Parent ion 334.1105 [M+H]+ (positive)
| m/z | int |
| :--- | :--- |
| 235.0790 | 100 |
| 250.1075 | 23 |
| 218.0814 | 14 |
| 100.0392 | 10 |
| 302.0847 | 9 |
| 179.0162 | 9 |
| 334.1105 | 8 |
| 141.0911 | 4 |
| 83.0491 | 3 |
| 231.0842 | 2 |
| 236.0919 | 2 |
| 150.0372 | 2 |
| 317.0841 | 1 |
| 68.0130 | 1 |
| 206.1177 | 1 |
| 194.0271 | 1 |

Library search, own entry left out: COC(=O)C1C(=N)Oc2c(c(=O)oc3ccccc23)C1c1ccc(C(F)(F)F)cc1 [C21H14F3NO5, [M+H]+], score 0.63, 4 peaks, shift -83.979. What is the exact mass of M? 333.1035. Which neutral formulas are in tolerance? C17H19NO4S (-0.8 ppm), C9H21ClFN5O3S (-1.6 ppm), C11H20N5O3PS (+2.3 ppm), C16H17FN3O2P (-3.1 ppm); 35 CHNOPSFCl formulas within 5 ppm. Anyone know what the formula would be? C17H19NO4S. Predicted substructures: ester, ketone, methoxy, thiophene. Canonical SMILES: c1csc(C2C(C(=O)OC)=C(N)OC3=C2C(=O)CC(C)(C)C3)c1. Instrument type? Orbitrap ID-X. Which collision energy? NCE 30%.
